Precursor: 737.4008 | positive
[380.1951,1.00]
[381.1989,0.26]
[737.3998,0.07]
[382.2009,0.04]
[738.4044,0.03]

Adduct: [2M+Na]+
Formula: C20H27N3O3
Instrument: Bruker timsTOF Pro 2
Collision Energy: 20 eV
Ccs: 276.1
